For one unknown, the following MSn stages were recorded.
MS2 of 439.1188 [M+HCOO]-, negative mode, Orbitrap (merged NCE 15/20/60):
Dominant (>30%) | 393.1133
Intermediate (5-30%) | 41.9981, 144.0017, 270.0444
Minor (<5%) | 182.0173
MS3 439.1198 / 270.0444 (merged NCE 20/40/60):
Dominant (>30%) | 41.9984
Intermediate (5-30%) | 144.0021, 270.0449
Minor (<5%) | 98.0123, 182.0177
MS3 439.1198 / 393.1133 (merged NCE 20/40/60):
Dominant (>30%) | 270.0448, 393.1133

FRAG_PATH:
C19H21ClFN4O5-, minus C5H12FNO4 gives C14H9ClN3O-
C19H21ClFN4O5-, minus CH2O2 gives C18H19ClFN4O3-
{"formula": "C18H20ClFN4O3", "smiles": "O=C(NC1CC(=O)N(C2CC2)C1)NC1CCN(c2ccc(F)c(Cl)c2)C1=O"}
